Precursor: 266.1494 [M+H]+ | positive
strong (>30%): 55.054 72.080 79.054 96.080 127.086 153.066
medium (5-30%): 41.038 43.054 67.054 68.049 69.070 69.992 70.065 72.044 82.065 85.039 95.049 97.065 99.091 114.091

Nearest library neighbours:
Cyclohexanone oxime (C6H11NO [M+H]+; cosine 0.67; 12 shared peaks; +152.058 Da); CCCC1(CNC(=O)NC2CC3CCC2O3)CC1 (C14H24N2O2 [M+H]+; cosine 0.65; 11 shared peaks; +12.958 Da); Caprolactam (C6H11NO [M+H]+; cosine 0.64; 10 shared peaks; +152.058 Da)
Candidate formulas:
C11H21F2N3S (-1.1 ppm), C7H20N7O2P (+1.9 ppm), C13H19N3O3 (-2.0 ppm), C13H22ClF2N (+4.7 ppm); 5 CHNOPSFCl formulas within 5 ppm
Which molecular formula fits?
C13H19N3O3
Proposed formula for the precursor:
C13H20N3O3+
Propose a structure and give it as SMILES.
CC(C)c1cc(NC(=O)NC2CC3CCC2O3)no1
Which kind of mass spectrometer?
Orbitrap ID-X
CE:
60% (normalized)
